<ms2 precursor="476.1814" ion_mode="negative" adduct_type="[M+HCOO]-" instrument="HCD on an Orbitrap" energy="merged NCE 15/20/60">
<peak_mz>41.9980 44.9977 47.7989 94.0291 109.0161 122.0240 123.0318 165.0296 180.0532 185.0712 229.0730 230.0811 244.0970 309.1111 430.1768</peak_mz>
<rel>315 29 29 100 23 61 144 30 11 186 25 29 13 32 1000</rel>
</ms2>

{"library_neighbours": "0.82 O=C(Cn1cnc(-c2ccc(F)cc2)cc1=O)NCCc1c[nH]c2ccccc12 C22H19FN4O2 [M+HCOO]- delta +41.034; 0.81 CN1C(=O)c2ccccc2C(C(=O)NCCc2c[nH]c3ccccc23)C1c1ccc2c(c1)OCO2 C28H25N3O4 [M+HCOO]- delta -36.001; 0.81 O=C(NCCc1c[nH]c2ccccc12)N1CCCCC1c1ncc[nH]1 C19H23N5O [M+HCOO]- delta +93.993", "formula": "C25H25N3O4", "diagnostic_ions": "41.9980 = cyanate", "rdbe": "15", "groups": "amide, methoxy, benzene ring, pyridine, indole", "smiles": "COc1cccc(COc2cn(C)c(C(=O)NCCc3c[nH]c4ccccc34)cc2=O)c1"}
